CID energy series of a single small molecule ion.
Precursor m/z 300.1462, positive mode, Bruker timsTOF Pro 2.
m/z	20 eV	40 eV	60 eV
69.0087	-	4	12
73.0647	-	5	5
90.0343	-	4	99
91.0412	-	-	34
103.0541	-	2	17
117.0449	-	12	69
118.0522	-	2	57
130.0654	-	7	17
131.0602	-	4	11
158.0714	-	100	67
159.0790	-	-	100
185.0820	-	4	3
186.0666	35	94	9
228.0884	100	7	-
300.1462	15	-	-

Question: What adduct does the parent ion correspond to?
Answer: [M+H]+
Question: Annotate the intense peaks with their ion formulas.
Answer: 228.0884 C11H10N5O+, 158.0714 C9H8N3+, 118.0522 C7H6N2+, 117.0449 C7H5N2+, 69.0087 C2HN2O+
Question: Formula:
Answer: C15H17N5O2
Question: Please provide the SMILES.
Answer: COC(C)(C)c1noc(-c2ccc(-c3nnc(C)[nH]3)cc2)n1
